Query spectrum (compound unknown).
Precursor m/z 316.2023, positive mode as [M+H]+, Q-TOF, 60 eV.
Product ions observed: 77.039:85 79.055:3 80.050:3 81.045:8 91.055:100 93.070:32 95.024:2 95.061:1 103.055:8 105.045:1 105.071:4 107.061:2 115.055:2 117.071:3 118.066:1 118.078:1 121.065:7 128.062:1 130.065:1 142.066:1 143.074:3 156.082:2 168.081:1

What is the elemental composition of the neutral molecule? C18H25N3O2
Contained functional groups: alcohol; secondary amine; benzene ring; pyrazole
Proposed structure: CC(C)n1cc(C2OCCC2NCc2ccc(CO)cc2)cn1
